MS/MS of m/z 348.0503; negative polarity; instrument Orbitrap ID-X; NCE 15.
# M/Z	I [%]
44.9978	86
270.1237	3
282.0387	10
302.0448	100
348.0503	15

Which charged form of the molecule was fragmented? [M+HCOO]-. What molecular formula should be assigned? C10H11ClFN5O3. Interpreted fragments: 302.0448 C10H10ClFN5O3-, 282.0387 C10H9ClN5O3-. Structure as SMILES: Nc1nc(Cl)nc2c1ncn2C1OC(CO)C(O)C1F. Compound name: Clofarabine.
